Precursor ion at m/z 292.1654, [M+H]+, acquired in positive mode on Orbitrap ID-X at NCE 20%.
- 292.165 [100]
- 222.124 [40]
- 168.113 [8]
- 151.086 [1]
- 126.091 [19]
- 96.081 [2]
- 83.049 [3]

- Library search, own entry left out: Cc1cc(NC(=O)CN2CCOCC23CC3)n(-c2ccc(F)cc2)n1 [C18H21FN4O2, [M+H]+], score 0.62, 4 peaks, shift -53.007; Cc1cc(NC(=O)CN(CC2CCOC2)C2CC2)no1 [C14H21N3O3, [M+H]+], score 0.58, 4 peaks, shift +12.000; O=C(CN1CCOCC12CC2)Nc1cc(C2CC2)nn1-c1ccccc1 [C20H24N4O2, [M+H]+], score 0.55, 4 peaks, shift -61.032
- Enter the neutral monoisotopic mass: 291.1583
- Elemental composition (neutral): C15H21N3O3
- Determine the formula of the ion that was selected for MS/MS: C15H22N3O3+
- Major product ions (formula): 222.124 C11H16N3O2+, 168.113 C8H14N3O+, 126.091 C7H12NO+
- how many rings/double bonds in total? 7
- Give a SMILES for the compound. C1CC2COC(c3noc(C4CC45CCOC5)n3)CN2C1
